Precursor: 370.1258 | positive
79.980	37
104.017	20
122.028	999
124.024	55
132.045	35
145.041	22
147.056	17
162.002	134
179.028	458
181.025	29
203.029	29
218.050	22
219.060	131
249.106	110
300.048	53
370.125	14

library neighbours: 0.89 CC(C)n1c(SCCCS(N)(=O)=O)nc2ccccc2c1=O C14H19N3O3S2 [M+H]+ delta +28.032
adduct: [M+H]+
formula: C16H23N3O3S2
fragments: 300.048 C11H14N3O3S2+, 249.106 C13H17N2OS+, 219.060 C11H11N2OS+, 179.028 C8H7N2OS+, 162.002 C8H4NOS+, 122.028 C3H8NO2S+, 79.980 H2NO2S+
smiles: c12ccccc1c(=O)n(CCC(C)C)c(SCCCS(N)(=O)=O)n2
instrument: Bruker timsTOF Pro 2
collision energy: 40 eV
ccs: 185.8
